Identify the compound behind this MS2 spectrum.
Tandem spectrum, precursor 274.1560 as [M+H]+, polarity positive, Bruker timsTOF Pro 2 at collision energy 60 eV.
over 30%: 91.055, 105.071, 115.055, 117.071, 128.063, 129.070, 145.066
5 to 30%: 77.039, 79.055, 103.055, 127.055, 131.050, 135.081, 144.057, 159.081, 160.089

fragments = 145.066 C10H9O+, 135.081 C9H11O+, 129.070 C10H9+, 128.063 C10H8+, 117.071 C9H9+, 115.055 C9H7+, 105.071 C8H9+, 91.055 C7H7+
diagnostic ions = 91.055 = benzyl/tropylium; 77.039 = phenyl
formula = C15H19N3O2
rdbe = 8
smiles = COc1ccc(C2CCCN2c2nnc(C)o2)cc1C
